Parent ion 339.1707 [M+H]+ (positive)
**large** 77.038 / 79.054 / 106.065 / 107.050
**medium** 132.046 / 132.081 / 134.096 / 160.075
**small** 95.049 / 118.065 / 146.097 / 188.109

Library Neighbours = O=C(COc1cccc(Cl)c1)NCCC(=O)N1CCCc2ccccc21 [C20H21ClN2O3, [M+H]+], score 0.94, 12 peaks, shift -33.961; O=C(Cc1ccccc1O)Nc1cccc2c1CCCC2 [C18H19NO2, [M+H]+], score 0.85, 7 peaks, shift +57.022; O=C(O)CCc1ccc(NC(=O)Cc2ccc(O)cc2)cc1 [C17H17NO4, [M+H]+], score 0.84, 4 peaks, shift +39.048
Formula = C20H22N2O3
Fragments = 160.075 C10H10NO+; 134.096 C9H12N+; 132.081 C9H10N+; 132.046 C8H6NO+; 107.050 C7H7O+; 106.065 C7H8N+; 79.054 C6H7+; 77.038 C6H5+
Smiles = O=C(COc1ccccc1)NCCC(=O)N1CCCc2ccccc21
Name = N-[3-oxo-3-(1,2,3,4-tetrahydroquinolin-1-yl)propyl]-2-phenoxyacetamide
Instrument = Bruker timsTOF Pro 2
Collision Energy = 60 eV
Ccs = 188.2
